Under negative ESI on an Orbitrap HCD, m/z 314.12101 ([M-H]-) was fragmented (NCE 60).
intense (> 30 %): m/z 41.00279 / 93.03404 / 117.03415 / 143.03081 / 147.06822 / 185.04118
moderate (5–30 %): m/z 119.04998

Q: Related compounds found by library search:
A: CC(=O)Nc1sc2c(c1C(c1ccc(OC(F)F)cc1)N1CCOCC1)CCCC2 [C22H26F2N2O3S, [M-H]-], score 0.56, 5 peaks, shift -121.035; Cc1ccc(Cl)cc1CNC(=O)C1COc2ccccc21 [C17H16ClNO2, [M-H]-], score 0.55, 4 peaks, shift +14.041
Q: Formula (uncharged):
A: C15H19F2NO4
Q: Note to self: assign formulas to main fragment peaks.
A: 119.04998 C8H7O-, 117.03415 C8H5O-, 93.03404 C6H5O-, 41.00279 C2HO-
Q: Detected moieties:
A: carboxylic acid, tertiary amine, benzene ring, morpholine
Q: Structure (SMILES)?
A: O=C(O)CCCN1CCOC(c2ccc(OC(F)F)cc2)C1
